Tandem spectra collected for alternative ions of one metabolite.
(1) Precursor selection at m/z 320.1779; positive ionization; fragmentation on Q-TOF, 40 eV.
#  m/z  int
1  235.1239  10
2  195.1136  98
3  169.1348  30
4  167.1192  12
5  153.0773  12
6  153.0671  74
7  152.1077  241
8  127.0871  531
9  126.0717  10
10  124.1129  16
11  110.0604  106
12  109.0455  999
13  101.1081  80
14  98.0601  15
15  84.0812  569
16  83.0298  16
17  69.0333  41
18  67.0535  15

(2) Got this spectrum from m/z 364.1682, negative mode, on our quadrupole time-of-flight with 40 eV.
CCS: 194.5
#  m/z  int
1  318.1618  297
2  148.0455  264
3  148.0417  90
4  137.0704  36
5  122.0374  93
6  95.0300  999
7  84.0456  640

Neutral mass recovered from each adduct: 319.1706 from 320.1779 as [M+H]+; 319.1700 from 364.1682 as [M+HCOO]-.
Q: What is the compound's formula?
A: C17H22FN3O2
Q: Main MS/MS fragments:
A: from the [M+HCOO]- precursor, 318.1618 C17H21FN3O2-, 148.0455 C8H5FN2-, 137.0704 C7H9N2O-, 95.0300 C6H4F-, 84.0456 C4H6NO-
Q: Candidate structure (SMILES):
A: O=C(NCc1cccc(F)c1)NC1CCN(C(=O)C2CC2)CC1
